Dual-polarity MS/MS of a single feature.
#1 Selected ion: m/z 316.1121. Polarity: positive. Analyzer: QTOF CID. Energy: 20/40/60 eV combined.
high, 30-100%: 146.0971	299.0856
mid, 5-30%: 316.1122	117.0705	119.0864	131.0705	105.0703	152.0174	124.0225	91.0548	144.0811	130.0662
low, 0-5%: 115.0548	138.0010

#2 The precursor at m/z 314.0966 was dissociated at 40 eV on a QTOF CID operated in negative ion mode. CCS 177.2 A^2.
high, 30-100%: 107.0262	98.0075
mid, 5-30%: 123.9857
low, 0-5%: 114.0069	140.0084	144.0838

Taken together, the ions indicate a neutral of 315.1048 from 316.1121 as [M+H]+; 315.1039 from 314.0966 as [M-H]-.
Formula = C16H17N3O2S
Fragments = from the [M+H]+ precursor, 299.0856 C16H15N2O2S+, 146.0971 C10H12N+, 119.0864 C9H11+, 117.0705 C9H9+, 105.0703 C8H9+
Smiles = NC(=O)c1ccsc1NC(=O)CN1CCc2ccccc2C1
